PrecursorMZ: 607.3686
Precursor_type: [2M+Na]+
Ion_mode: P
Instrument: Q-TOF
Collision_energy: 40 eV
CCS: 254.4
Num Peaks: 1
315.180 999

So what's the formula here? C15H24N4O2. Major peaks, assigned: 315.180 C15H24N4NaO2+.
